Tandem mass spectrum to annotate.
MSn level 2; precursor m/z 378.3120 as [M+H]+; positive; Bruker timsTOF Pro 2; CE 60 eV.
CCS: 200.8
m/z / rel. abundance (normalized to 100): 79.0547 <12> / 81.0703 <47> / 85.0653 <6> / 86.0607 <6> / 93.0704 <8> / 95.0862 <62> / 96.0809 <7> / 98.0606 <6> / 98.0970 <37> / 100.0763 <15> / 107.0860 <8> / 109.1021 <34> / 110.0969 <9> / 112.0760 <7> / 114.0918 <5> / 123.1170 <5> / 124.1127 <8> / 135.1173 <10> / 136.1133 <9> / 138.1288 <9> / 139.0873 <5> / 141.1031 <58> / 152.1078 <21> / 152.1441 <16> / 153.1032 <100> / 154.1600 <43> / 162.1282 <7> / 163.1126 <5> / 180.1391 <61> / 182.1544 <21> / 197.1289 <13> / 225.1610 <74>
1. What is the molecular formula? C22H39N3O2
2. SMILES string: O=C(NCC1CCN(C2CCOCC2)CC1)N1CCC2(CCCCC2)CC1
